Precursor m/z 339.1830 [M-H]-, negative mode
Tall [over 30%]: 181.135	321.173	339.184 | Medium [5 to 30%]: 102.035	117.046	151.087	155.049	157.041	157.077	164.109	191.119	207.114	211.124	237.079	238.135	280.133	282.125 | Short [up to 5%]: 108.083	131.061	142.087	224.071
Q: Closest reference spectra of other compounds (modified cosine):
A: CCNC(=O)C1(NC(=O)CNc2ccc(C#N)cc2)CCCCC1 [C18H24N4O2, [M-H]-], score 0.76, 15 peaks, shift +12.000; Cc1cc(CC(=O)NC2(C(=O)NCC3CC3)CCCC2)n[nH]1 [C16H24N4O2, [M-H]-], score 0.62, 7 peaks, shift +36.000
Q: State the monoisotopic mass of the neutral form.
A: 340.1899
Q: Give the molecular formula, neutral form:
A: C19H24N4O2
Q: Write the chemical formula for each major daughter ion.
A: 321.173 C19H21N4O-; 181.135 C10H17N2O-; 102.035 C7H4N-
Q: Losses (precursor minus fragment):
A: H2O (water) to 321.173
Q: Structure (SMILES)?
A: C=CCNC(=O)C1(NC(=O)CNc2ccc(C#N)cc2)CCCCC1
Q: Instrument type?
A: Bruker timsTOF Pro 2
Q: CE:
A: stepped 20/40/60 eV
Q: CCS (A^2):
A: 189.6
